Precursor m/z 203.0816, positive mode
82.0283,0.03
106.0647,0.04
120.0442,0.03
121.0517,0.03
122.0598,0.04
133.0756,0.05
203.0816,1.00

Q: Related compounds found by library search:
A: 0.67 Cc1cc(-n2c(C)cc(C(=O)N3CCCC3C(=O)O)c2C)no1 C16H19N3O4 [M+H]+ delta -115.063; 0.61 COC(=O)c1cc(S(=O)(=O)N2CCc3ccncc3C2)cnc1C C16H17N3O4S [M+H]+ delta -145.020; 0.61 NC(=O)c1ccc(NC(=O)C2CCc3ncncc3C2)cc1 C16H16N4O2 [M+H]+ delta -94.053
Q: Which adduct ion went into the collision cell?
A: [M+H-H2O]+
Q: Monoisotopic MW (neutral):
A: 220.0848
Q: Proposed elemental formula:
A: C11H12N2O3
Q: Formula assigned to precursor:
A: C11H11N2O2+
Q: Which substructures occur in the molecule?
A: carboxylic acid
Q: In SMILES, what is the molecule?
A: Cc1cc(-n2c(C)cc(C(=O)O)c2C)no1
Q: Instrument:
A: Orbitrap ID-X
Q: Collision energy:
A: 20% (normalized)
